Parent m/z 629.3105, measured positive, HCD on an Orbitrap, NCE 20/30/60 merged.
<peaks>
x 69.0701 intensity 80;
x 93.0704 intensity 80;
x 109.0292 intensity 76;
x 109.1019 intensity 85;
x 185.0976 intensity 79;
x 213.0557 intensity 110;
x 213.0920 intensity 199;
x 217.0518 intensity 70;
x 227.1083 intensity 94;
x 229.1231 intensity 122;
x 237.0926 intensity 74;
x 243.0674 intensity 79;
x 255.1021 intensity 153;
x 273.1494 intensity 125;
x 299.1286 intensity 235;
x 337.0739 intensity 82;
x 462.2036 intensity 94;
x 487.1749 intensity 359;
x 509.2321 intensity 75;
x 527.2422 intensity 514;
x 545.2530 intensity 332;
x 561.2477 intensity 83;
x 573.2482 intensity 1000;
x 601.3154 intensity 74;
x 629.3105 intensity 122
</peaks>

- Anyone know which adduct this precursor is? [M+H]+
- Formula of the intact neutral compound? C38H44O8
- What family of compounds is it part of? Organoheterocyclic compounds / Benzopyrans
- npclassifier: Terpenoids / Meroterpenoids
- Functional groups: carboxylic acid; ketone; phenol; benzene ring; prenyl
- So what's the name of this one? Gambogellic Acid
- Structure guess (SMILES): C=C(C)C1CCC2(C)CC1c1c(O)c3c(c(CC=C(C)C)c1O2)OC12C(=CC4CC1C(C)(C)OC2(CC=C(C)C(=O)O)C4=O)C3=O
- What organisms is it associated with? Garcinia hanburyi
